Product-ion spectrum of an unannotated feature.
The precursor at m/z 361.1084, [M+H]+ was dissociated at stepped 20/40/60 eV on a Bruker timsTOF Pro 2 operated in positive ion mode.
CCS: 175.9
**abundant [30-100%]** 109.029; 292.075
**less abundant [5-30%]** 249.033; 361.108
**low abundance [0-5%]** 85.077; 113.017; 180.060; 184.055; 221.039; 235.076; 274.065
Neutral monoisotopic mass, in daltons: 360.1005
Formula, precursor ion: C15H17N6O3S+
Assign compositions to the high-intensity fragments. 292.075 C13H14N3O3S+, 249.033 C11H9N2O3S+, 109.029 C6H5O2+
Note: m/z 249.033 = C11H9N2O3S+
Loss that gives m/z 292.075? C2H3N3
Provide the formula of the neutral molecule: C15H16N6O3S
Sum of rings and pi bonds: 11
Substructure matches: amide, furan, thiazole
Deduced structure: Cc1occc1C(=O)Nc1nc(CC(=O)NCCn2ccnn2)cs1
